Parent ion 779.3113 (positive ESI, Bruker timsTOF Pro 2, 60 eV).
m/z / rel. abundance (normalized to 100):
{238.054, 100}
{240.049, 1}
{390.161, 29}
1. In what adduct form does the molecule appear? [2M+H]+
2. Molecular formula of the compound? C18H23N5O3S
3. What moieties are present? amide; aniline nitrogen; sulfonamide; benzene ring
4. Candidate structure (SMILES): Cc1cc(N2CCCS2(=O)=O)ccc1C(=O)NCc1nnc2n1CCCC2
